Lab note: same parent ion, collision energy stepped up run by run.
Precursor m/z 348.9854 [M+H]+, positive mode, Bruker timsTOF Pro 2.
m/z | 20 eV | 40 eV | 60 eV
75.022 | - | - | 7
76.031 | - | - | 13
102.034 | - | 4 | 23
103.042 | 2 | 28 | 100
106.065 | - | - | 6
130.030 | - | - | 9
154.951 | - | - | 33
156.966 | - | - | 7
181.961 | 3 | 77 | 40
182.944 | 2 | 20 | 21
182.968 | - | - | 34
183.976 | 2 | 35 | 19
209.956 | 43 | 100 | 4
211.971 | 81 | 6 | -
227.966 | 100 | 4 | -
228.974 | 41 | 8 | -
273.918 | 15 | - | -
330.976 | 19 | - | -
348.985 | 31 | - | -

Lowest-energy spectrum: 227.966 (C8H7BrNO2+) on top. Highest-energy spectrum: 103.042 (C7H5N+) on top.
- MolecularFormula: C11H13BrN2O4S
- Inferred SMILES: c1(C(=O)O)cc(NS(=O)(=O)N2CCC2)cc(Br)c1C
